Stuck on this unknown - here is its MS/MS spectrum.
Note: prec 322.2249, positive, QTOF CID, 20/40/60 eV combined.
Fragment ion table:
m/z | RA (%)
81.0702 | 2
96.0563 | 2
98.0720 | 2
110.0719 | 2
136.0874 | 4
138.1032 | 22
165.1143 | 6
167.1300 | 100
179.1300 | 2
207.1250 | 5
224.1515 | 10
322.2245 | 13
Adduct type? [M+H]+. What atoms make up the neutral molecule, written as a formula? C16H27N5O2. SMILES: C1CCN(C(=O)CNC(=O)CCC(C)C)CC1c1n[nH]c(C)n1.
